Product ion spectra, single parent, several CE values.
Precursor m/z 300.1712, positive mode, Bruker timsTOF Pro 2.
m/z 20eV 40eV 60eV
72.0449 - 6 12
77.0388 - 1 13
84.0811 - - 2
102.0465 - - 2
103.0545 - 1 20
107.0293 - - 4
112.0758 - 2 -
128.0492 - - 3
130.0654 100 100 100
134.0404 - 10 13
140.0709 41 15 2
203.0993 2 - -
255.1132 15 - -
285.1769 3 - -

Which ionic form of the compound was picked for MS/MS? [M+H]+. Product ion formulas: 255.1132 C15H15N2O2+, 140.0709 C7H10NO2+, 130.0654 C9H8N+, 77.0388 C6H5+, 72.0449 C3H6NO+. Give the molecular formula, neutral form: C17H21N3O2. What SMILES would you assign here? CN(C)C(=O)C1CC1C(=O)N(C)Cc1cccc2[nH]ccc12.
